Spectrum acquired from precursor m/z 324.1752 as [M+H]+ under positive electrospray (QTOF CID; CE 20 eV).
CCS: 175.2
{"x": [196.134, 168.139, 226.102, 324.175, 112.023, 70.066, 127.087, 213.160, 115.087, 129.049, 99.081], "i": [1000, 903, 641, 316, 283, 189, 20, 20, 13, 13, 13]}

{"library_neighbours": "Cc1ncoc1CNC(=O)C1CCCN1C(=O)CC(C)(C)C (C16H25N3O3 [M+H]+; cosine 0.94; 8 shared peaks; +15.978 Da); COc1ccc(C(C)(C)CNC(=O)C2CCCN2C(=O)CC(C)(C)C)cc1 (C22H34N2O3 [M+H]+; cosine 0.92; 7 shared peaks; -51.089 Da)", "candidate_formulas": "C13H26FN3O3S (+0.1 ppm), C21H22FNO (-1.9 ppm), C16H25N3O2S (+3.6 ppm), C15H27ClFNO3 (+4.9 ppm); 27 CHNOPSFCl formulas within 10 ppm", "formula": "C16H25N3O2S", "fragments": "226.102 C10H16N3OS+; 196.134 C11H18NO2+; 168.139 C10H18NO+; 112.023 C5H6NS+; 70.066 C4H8N+", "diagnostic_ions": "70.066 = pyrrolinium (proline/pyrrolidine immonium)", "rdbe": "6", "groups": "amide; pyrrolidine; thiazole", "smiles": "Cc1ncsc1CNC(=O)C1CCCN1C(=O)CC(C)(C)C"}
